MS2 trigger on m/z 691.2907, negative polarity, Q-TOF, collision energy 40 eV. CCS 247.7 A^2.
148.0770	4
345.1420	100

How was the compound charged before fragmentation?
[2M-H]-
Deduce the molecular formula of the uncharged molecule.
C19H20F2N2O2
Can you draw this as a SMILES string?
CC(Cc1c(F)cccc1F)NC(=O)N1CCc2ccc(O)cc2C1
Which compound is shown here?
N-[1-(2,6-difluorophenyl)propan-2-yl]-7-hydroxy-1,2,3,4-tetrahydroisoquinoline-2-carboxamide
